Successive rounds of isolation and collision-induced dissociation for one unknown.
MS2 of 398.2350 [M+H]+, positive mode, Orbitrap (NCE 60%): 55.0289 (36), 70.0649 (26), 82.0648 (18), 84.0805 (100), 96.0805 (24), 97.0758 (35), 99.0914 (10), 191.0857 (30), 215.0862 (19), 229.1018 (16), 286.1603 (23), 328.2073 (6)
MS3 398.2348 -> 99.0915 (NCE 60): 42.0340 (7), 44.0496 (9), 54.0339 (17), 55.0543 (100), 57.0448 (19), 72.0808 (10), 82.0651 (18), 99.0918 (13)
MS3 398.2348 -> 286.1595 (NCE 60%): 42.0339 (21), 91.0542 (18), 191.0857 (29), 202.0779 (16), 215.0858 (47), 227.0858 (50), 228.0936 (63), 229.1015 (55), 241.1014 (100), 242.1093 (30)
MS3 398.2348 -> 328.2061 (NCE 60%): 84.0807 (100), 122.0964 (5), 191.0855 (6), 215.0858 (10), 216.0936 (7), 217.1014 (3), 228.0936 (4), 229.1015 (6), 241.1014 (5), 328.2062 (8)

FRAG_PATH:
C25H28N5+ -(C4H8N4)-> C21H20N+
C25H28N5+ -(CH2N4)-> C24H26N+
- Write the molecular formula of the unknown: C25H27N5
- What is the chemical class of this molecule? Benzenoids / Dibenzocycloheptenes
- What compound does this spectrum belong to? AT-56
- Can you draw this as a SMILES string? C1=Cc2ccccc2C(=C2CCN(CCCCc3nn[nH]n3)CC2)c2ccccc21
